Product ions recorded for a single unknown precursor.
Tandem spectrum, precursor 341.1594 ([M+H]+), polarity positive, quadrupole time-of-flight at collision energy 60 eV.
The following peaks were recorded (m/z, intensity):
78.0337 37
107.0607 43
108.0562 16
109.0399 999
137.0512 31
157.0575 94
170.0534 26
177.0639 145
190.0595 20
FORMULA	C16H19F3N4O
SMILES	Cc1cc(C(=O)N(CC(F)(F)F)c2ccccn2)nn1C(C)(C)C
NAME	1-tert-butyl-5-methyl-N-(pyridin-2-yl)-N-(2,2,2-trifluoroethyl)-1H-pyrazole-3-carboxamide
